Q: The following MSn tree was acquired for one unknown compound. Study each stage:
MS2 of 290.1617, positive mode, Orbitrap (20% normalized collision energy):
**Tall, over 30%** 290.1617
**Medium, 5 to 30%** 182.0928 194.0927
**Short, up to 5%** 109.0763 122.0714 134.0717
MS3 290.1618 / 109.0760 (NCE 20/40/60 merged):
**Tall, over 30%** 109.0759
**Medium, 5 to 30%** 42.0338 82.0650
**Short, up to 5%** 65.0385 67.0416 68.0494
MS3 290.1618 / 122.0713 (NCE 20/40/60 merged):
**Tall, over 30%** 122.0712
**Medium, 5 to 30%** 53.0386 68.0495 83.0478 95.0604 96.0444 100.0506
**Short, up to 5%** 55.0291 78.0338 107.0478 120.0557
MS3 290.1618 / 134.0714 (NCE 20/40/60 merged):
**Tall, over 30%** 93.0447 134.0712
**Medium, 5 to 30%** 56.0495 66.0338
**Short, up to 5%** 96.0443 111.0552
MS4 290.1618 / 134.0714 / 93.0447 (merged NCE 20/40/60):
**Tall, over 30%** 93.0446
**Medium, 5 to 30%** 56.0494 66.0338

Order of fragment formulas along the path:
C14H20N5O2+, minus C8H11N3O2 gives C6H9N2+
C14H20N5O2+, minus C8H12N2O2 gives C6H8N3+
C14H20N5O2+, minus C7H12N2O2 gives C7H8N3+, minus C2H3N gives C5H5N2+
adduct	[M+H]+
formula	C14H19N5O2
smiles	COC(=O)C1CCc2nnc(Cn3nc(C)cc3C)n2C1
